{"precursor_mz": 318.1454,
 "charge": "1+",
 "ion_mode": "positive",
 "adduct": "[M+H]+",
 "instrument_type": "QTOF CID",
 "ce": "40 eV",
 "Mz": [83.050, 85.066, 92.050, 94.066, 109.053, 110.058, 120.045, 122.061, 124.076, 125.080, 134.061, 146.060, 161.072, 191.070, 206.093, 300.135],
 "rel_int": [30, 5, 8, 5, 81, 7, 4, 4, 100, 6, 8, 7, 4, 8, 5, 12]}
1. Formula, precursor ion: C16H20N3O4+
2. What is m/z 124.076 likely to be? C7H10NO+
3. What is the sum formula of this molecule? C16H19N3O4
4. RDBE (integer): 9
5. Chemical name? N-(2-methoxyphenyl)-2-[5-(oxan-4-yl)-1,2,4-oxadiazol-3-yl]acetamide
6. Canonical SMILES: c1cccc(NC(=O)Cc2noc(C3CCOCC3)n2)c1OC
